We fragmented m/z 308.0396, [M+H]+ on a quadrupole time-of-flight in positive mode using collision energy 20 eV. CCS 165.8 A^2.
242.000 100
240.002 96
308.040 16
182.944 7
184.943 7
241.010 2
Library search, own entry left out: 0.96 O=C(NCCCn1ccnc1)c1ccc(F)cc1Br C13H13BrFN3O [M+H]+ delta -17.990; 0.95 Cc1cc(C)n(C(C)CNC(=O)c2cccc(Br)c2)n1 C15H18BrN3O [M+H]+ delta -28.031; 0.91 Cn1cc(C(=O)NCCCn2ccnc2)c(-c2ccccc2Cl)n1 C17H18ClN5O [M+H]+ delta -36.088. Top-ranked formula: C13H14BrN3O. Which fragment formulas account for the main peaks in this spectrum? 240.002 C10H11BrNO+; 182.944 C7H4BrO+. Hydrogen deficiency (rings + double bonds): 8. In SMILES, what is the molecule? O=C(NCCCn1ccnc1)c1ccc(Br)cc1.
